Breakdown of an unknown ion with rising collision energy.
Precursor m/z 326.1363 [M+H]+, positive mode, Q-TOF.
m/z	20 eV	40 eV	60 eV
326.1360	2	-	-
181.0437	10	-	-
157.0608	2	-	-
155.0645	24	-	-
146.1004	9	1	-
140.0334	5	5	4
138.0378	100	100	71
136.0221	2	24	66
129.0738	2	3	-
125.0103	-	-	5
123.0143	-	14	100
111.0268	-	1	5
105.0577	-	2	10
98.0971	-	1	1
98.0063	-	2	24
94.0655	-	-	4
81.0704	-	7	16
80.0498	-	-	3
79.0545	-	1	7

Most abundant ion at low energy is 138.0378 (C7H8NS+); at high energy it is 123.0143 (C6H5NS+).
- Can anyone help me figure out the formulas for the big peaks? 181.0437 C8H9N2OS+; 155.0645 C7H11N2S+; 138.0378 C7H8NS+; 136.0221 C7H6NS+; 123.0143 C6H5NS+; 98.0063 C4H4NS+; 81.0704 C6H9+
- Write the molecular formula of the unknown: C15H23N3OS2
- Annotation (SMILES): CSC1CCCCC1NC(=O)NC(c1nccs1)C1CC1
- Name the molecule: 3-[cyclopropyl(1,3-thiazol-2-yl)methyl]-1-[2-(methylsulfanyl)cyclohexyl]urea
